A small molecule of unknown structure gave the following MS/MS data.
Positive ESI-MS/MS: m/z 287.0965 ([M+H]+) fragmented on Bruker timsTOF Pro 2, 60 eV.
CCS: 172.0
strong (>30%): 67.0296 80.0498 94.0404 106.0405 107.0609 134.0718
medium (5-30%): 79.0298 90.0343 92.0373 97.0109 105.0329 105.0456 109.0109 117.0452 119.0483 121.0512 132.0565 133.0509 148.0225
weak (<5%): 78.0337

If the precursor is [M+H]+, then M = 287.0965 - 1.0073 = 286.0892 Da.
formula_candidates=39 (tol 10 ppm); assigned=C14H14N4OS; error=+1.4 ppm; rdbe=10
Which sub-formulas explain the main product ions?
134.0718 C7H8N3+, loss of C7H7NOS
121.0512 C5H5N4+, loss of C9H10OS
109.0109 C6H5S+, loss of C8H10N4O
106.0405 C5H4N3+, loss of C9H11NOS
94.0404 C4H4N3+, loss of C10H11NOS
92.0373 C5H4N2+, loss of C9H11N2OS
80.0498 C5H6N+, loss of C9H9N3OS
Cleaved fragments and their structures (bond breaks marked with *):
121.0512 *N(*)c1cc(C#N)ncn1
109.0109 *CC(*)c1ccsc1
106.0405 *c1cc(C#N)ncn1
Compound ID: 6-[2-methyl-6-(thiophen-3-yl)morpholin-4-yl]pyrimidine-4-carbonitrile; molecular formula C14H14N4OS; SMILES CC1CN(c2cc(C#N)ncn2)CC(c2ccsc2)O1
